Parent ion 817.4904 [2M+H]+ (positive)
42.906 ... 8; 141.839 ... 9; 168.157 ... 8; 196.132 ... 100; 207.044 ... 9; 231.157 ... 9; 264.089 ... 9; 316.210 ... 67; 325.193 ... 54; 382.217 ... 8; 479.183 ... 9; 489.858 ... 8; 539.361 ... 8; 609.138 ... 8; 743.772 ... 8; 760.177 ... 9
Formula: C25H32N2O3. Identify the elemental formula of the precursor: C50H65N4O6+. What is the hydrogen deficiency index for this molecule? 11. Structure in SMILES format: CC(C)(C)C(=O)N1CCC(C(=O)NCc2ccc(COc3ccccc3)cc2)CC1. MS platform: Bruker timsTOF Pro 2. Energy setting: 60 eV. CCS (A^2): 263.4.
